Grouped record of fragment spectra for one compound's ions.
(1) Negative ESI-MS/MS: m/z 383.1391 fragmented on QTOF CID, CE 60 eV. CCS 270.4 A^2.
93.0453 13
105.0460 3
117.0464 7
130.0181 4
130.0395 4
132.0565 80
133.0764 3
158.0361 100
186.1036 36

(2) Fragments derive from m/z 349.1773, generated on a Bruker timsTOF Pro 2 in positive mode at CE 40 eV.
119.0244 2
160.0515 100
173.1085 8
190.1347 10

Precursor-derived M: 348.1697 from 383.1391 as [M+Cl]-; 348.1700 from 349.1773 as [M+H]+.
Q: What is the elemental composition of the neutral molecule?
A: C19H20N6O
Q: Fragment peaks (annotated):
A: from the [M+H]+ precursor, 190.1347 C11H16N3+; 173.1085 C11H13N2+; 160.0515 C8H6N3O+
Q: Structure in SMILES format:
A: O=C(Nc1ccc2nccn2c1)N1Cc2cccnc2N2CCCC2C1
